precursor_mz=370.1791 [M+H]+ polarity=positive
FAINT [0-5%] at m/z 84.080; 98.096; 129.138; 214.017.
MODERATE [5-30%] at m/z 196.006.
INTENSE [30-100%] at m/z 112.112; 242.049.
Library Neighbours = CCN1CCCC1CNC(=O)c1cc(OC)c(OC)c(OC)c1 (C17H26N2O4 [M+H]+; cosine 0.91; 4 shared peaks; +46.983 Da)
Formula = C17H27N3O4S
Class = Benzene and substituted derivatives / Benzoic acids and derivatives
Name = amisulpride
Smiles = CCN1CCCC1CNC(=O)c1cc(S(=O)(=O)CC)c(N)cc1OC
Instrument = Orbitrap ID-X
Collision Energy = NCE 45
